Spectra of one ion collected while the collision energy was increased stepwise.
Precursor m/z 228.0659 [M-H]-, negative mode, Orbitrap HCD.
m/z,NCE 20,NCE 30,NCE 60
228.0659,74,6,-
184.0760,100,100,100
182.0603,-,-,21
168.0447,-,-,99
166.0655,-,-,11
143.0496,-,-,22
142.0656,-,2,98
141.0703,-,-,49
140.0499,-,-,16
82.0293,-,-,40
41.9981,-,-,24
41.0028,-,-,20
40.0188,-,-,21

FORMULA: C13H11NO3
SMILES: Cc1[nH]c(=O)c(C(=O)O)cc1-c1ccccc1
